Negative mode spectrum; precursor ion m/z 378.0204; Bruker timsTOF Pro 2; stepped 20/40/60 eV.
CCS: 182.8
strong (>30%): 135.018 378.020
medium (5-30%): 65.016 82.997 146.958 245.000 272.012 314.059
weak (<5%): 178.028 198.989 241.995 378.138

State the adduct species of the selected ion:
[M-H]-
Candidate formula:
C13H12F3N3O3S2
Neutral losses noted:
O2S (sulfur dioxide) to 314.059
Substructures:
amide, sulfone, thiophene, pyrazole, trifluoromethyl
Best-matching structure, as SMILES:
CC1CC(NC(=O)c2cc(C(F)(F)F)n[nH]2)c2ccsc2S1(=O)=O
